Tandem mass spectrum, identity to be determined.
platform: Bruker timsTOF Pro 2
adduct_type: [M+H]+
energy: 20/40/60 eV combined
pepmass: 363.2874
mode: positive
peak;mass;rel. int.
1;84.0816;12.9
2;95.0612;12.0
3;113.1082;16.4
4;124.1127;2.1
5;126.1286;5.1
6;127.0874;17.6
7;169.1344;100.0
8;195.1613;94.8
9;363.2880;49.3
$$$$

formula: C19H34N6O
smiles: CC(C)N1CCC(NC(=O)N2CCCN(Cc3nccn3C)CC2)CC1
